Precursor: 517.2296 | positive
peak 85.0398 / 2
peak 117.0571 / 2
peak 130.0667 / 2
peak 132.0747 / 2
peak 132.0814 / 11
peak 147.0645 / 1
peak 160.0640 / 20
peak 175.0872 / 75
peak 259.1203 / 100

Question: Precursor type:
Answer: [2M+H]+
Question: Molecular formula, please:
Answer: C13H14N4O2
Question: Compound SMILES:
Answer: Cc1noc(CNc2cccc3c2CCNC3=O)n1
Question: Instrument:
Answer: Bruker timsTOF Pro 2
Question: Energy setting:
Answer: stepped 20/40/60 eV
Question: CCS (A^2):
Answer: 206.1
